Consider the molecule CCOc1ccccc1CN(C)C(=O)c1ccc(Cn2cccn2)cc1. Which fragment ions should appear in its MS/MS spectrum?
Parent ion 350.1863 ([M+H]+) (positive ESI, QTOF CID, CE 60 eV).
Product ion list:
91.0546 999 C7H7+
107.0495 211 C7H7O+
77.0388 160 C6H5+
79.0546 97 C6H7+
121.0288 68
105.0337 57 C7H5O+
65.0393 56 C5H5+
135.0810 48 C9H11O+
Collision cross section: 190.0
